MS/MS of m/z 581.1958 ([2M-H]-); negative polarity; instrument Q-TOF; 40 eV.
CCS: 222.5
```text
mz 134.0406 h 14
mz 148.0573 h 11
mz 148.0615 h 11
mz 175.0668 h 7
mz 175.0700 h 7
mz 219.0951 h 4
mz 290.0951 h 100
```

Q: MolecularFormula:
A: C14H14FN3O3
Q: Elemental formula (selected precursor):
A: C28H27F2N6O6-
Q: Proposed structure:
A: Cc1cc(F)ccc1-n1ccc(C(=O)N(C)CC(=O)O)n1
